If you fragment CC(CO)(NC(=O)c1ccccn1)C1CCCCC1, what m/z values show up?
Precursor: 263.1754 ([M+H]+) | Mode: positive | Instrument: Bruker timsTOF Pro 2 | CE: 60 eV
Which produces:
W [below 5%] | 106.0293
M [5-30%] | 79.0546	81.0707
S [above 30% of base peak] | 78.0345
Collision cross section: 161.6
